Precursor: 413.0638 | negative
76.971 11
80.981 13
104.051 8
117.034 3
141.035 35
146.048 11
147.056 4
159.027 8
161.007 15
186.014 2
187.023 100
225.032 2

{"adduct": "[M-H]-", "neutral_mass": "414.0708", "formula": "C20H18N2O4S2", "fragments": "187.023 C11H7OS-, 147.056 C8H7N2O-, 104.051 C7H6N-, 80.981 C4HS-, 76.971 CHO2S-", "name": "N-[(3-methanesulfonamidophenyl)methyl]-4H-thieno[3,2-c]chromene-2-carboxamide", "smiles": "CS(=O)(=O)Nc1cccc(CNC(=O)c2cc3c(s2)-c2ccccc2OC3)c1", "instrument": "Bruker timsTOF Pro 2", "collision_energy": "60 eV", "ccs": "199.3"}
